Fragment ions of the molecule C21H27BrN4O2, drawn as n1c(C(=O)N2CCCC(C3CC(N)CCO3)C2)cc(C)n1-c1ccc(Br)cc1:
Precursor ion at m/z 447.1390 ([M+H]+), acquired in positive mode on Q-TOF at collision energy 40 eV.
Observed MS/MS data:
74.061 21
150.128 23
151.112 24
184.063 999
262.982 785
358.056 76
374.087 89
376.068 80
400.103 87
429.130 26
430.115 79
Collision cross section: 192.3
